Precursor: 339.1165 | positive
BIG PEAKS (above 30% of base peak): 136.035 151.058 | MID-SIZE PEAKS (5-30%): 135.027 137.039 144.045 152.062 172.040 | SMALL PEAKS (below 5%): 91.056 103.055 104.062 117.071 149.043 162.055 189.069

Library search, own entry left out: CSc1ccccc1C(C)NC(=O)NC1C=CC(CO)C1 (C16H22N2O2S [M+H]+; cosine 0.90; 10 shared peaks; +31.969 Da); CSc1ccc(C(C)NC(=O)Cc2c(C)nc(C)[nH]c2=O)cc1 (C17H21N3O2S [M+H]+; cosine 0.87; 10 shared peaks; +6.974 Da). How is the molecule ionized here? [M+H]+. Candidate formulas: C19H18N2O2S (+1.0 ppm), C11H14F4N6O2 (-6.5 ppm), C16H22N2O2S2 (-9.0 ppm); 80 CHNOPSFCl formulas within 10 ppm. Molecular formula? C19H18N2O2S. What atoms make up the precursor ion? C19H19N2O2S+. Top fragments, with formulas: 172.040 C10H6NO2+; 151.058 C9H11S+; 144.045 C9H6NO+; 136.035 C8H8S+; 135.027 C8H7S+; 104.062 C8H8+. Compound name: N-[(1R)-1-[2-(methylsulfanyl)phenyl]ethyl]-1-oxo-1,2-dihydroisoquinoline-3-carboxamide. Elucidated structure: CSc1ccccc1C(C)NC(=O)c1cc2ccccc2c(=O)[nH]1. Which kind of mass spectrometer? Bruker timsTOF Pro 2. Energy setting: 40 eV. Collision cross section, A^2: 275.0.
